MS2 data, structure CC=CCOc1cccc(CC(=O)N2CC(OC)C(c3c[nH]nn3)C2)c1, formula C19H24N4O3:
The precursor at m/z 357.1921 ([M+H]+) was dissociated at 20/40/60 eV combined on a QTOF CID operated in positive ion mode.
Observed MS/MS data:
| m/z | rel. int. | ion |
|---|---|---|
| 169.109 | 100 | C7H13N4O+ |
| 303.146 | 86 | C15H19N4O3+ |
| 357.193 | 55 | C19H25N4O3+ |
| 107.051 | 44 | C7H7O+ |
| 137.083 | 40 | C6H9N4+ |
| 80.050 | 23 | C5H6N+ |
| 109.077 | 22 |  |
| 112.076 | 17 | C6H10NO+ |
| 92.050 | 16 | C6H6N+ |
| 223.156 | 15 |  |
| 161.097 | 14 | C11H13O+ |
| 124.077 | 14 | C7H10NO+ |
Collision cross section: 192.8
